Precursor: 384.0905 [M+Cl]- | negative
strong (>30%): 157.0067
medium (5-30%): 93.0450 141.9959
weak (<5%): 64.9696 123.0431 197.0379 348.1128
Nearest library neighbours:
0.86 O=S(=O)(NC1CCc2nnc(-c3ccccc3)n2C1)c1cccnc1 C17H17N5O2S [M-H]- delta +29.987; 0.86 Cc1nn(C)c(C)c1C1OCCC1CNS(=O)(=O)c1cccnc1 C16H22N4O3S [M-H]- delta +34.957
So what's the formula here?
C15H19N5O3S
Annotated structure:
CCOc1nccnc1N1CCC(NS(=O)(=O)c2cccnc2)C1
What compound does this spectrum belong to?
N-[1-(3-ETHOXYPYRAZIN-2-YL)PYRROLIDIN-3-YL]PYRIDINE-3-SULFONAMIDE
Instrument:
Orbitrap ID-X
Which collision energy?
NCE 60
